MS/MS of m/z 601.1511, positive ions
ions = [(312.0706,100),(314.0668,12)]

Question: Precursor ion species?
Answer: [2M+Na]+
Question: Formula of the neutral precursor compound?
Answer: C12H19NO3S2
Question: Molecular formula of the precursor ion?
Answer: C24H38N2NaO6S4+
Question: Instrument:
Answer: Bruker timsTOF Pro 2
Question: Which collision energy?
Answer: 20/40/60 eV combined
Question: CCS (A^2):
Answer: 235.9
